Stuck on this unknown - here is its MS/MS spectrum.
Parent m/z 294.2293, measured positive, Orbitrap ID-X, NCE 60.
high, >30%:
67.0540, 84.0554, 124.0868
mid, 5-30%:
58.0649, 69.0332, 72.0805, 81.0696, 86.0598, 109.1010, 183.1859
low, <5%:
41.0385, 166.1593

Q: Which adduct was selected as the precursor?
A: [M+H]+
Q: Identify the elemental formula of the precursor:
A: C15H28N5O+
Q: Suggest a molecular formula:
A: C15H27N5O
Q: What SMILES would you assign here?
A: CC(C)(C(=O)NCC1CCC(CN)CC1)n1ccc(N)n1
